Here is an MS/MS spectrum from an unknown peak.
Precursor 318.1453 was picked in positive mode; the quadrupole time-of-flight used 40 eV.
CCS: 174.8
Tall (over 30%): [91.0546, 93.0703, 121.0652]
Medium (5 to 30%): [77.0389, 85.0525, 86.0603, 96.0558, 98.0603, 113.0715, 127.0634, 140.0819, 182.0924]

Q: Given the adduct [M+H]+, what is the neutral mass? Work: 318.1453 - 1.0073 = 317.1380 Da.
10 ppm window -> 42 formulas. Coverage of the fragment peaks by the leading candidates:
C9H19N9O2S -0.7 ppm, 100%
C16H19N3O4 +1.5 ppm, 100%
C13H20FN3O5 -2.1 ppm, 100%
Candidate C16H19N3O4 preferred (+1.5 ppm, RDBE 9); candidates such as C9H19N9O2S achieve the same coverage only with more heteroatom kinds.
Explained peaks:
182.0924 C8H12N3O2+, loss of C8H8O2
121.0652 C8H9O+, loss of C8H11N3O3
113.0715 C5H9N2O+, loss of C11H11NO3
98.0603 C5H8NO+, loss of C11H12N2O3
93.0703 C7H9+, loss of C9H11N3O4
91.0546 C7H7+, loss of C9H13N3O4
86.0603 C4H8NO+, loss of C12H12N2O3
Each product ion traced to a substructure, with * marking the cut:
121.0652 *COc1ccc(C)cc1
113.0715 *CC(*)c1noc(C)n1
93.0703 *c1ccc(C)cc1
91.0546 *c1ccc(C)cc1
So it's Cc1ccc(OCC(=O)N2CCOC(c3noc(C)n3)C2)cc1, which fits C16H19N3O4.
